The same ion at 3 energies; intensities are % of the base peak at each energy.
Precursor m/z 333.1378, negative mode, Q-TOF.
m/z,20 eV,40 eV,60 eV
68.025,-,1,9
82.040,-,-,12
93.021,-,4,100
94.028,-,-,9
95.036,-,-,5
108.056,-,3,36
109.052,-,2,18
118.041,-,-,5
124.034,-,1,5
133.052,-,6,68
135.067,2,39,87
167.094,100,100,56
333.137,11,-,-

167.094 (C7H11N4O-) rules the low-energy spectrum, and 93.021 (C3HN4-) rules the high-energy one.
Adduct	[M-H]-
Formula	C16H19FN4O3
Smiles	COc1ccc(F)cc1CC(=O)N1CC(OC)CC1c1ncn[nH]1
